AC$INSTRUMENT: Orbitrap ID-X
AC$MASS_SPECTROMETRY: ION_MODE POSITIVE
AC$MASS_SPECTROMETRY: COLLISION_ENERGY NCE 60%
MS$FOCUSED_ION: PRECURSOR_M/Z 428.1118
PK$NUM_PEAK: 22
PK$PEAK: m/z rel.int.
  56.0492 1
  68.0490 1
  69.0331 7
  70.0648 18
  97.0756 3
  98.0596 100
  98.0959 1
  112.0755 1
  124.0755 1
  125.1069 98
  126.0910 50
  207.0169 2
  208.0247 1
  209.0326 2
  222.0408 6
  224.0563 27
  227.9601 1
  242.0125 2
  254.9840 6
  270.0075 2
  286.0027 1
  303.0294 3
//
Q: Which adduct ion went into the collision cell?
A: [M+H]+
Q: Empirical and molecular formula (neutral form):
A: C18H25N3O3S3
Q: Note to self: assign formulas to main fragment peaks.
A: 254.9840 C10H9NOS3+, 224.0563 C11H14NS2+, 222.0408 C11H12NS2+, 126.0910 C7H12NO+, 125.1069 C7H13N2+, 98.0596 C5H8NO+, 70.0648 C4H8N+, 69.0331 C4H5O+
Q: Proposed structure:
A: CC(C)(C)c1csc(-c2csc(S(=O)(=O)NCCCN3CCCC3=O)c2)n1
